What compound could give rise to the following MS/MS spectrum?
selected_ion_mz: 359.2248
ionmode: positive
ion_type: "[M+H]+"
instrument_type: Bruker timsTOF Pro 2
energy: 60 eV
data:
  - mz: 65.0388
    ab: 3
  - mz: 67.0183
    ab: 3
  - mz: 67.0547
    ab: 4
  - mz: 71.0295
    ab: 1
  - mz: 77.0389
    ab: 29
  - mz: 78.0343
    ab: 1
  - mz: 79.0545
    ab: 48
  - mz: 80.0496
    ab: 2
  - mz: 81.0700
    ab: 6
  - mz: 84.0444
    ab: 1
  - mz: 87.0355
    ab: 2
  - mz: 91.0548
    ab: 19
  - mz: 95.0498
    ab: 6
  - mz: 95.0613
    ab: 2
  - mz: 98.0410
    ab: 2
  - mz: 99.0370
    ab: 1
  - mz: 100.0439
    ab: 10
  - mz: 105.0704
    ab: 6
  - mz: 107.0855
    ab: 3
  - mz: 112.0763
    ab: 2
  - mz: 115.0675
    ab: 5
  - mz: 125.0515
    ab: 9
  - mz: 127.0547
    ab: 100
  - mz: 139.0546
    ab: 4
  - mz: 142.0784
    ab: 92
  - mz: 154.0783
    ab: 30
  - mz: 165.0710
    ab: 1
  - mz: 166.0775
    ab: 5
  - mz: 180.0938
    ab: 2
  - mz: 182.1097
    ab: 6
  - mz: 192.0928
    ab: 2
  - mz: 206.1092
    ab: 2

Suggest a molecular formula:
C20H27FN4O
Annotated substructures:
amide, aniline nitrogen, pyrimidine, aryl fluoride
Structure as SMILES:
CCc1ncnc(NCC2CC3(C2)CC(NC(=O)C2CC24CC4)C3)c1F
